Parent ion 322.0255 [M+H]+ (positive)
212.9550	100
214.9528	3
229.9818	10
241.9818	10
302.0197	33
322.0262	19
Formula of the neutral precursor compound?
C12H14BrF2NO2
Top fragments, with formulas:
302.0197 C12H14BrFNO2+, 241.9818 C9H9BrNO2+, 212.9550 C8H6BrO2+
Give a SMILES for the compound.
COc1ccc(Br)c(C(=O)NCCC(C)(F)F)c1
Which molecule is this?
2-bromo-N-(3,3-difluorobutyl)-5-methoxybenzamide
Instrument:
Bruker timsTOF Pro 2
Energy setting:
20 eV
CCS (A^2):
157.6
